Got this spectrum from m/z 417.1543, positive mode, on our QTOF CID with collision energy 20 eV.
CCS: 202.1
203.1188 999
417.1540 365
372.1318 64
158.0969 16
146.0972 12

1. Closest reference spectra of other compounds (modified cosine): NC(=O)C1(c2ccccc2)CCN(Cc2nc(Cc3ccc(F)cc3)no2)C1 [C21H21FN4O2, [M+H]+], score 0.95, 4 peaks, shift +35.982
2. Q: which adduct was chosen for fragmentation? [M+H]+
3. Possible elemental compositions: C18H28F4O2S2 (+0.8 ppm), C21H19F3N4O2 (+2.4 ppm), C16H20N10O2S (-5.1 ppm); 181 CHNOPSFCl formulas within 10 ppm
4. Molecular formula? C21H19F3N4O2
5. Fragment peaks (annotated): 372.1318 C20H17F3N3O+
6. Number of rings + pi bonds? 13
7. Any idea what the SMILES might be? C1CN(Cc2nc(-c3ccc(C(F)(F)F)cc3)no2)CC1(C(N)=O)c1ccccc1
